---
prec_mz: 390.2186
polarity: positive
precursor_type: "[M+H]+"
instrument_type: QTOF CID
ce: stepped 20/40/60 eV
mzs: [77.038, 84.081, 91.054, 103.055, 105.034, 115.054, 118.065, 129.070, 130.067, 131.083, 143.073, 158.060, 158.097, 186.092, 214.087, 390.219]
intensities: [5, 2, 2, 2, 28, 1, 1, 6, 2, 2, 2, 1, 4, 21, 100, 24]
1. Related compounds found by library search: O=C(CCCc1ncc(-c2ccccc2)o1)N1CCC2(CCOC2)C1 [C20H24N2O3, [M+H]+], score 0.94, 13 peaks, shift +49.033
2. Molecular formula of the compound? C24H27N3O2
3. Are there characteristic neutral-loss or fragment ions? 84.081 = tetrahydropyridinium (piperidine type), 77.038 = phenyl
4. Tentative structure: O=C(CCCc1ncc(-c2ccccc2)o1)N1CCC(Nc2ccccc2)CC1
